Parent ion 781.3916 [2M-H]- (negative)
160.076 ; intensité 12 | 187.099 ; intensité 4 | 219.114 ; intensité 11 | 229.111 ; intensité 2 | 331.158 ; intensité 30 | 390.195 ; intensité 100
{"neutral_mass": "391.2008", "formula": "C22H25N5O2", "fragments": "390.195 C22H24N5O2-; 331.158 C20H19N4O-; 160.076 C10H10NO-", "smiles": "CC(=O)NC(CC(=O)NC(c1ccccc1)c1n[nH]c(C)n1)c1ccc(C)cc1", "instrument": "Bruker timsTOF Pro 2", "collision_energy": "stepped 20/40/60 eV", "ccs": "281.1"}
